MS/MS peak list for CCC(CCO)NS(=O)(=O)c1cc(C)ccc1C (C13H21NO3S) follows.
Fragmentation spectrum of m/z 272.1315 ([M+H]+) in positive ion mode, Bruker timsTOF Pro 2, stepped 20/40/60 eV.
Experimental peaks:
69.070:10; 77.039:23; 79.054:20
91.054:7; 103.054:18; 105.070:100
169.033:40; 186.059:29
